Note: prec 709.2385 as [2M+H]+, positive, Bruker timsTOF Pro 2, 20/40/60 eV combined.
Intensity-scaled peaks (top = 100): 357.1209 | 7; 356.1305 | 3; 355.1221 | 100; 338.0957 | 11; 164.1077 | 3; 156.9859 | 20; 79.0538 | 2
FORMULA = C17H20ClFN2O3
GROUPS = amide, benzene ring, piperidine, aryl fluoride, aryl chloride
SMILES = NC(=O)C1CCOC1C1CCN(C(=O)c2ccc(F)cc2Cl)CC1
